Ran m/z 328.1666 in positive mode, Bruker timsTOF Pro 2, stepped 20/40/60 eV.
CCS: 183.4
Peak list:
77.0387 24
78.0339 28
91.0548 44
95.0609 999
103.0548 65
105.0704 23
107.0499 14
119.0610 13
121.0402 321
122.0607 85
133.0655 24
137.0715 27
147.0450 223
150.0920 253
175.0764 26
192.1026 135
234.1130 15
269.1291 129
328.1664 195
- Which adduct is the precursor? [M+H]+
- For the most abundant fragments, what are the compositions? 150.0920 C9H12NO+, 121.0402 C6H5N2O+, 95.0609 C5H7N2+
- Which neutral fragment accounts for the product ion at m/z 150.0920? C9H10N2O2
- Suggest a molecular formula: C18H21N3O3
- Candidate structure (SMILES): CCOc1ccccc1C(CC(=O)Nc1ccncc1)NC(C)=O
- Which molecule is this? 3-acetamido-3-(2-ethoxyphenyl)-N-(pyridin-4-yl)propanamide
